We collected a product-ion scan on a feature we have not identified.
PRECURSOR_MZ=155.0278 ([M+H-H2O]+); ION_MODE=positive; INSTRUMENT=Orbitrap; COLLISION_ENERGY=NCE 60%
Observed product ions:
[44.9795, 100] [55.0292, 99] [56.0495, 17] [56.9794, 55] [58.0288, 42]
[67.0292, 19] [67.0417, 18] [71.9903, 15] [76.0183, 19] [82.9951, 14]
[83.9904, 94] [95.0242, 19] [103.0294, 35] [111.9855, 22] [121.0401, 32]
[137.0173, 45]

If [M+H-H2O]+ is correct, the neutral compound is 155.0278 + 17.0033 = 172.0311 Da.
3 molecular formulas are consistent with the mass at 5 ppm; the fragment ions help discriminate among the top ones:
C6H8N2O2S +2.6 ppm, 100%
C5H10ClFO3 +4.9 ppm, 0%
In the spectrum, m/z 83.9904 is attributed to C3H2NS+ from C6H8N2O2S, which C5H10ClFO3 cannot reproduce.
best_formula=C6H8N2O2S ppm_error=+2.6 rdbe=4
Explained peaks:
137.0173 C6H5N2S+, loss of water (H2O)
111.9855 C4H2NOS+, loss of C2H5N
83.9904 C3H2NS+, loss of C3H5NO
Annotation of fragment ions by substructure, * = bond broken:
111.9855 *C(=O)c1ncsc1*
83.9904 *c1ncsc1*
The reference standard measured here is 5-(ethylamino)-1,3-thiazole-4-carboxylic acid, C6H8N2O2S, CCNc1scnc1C(=O)O.
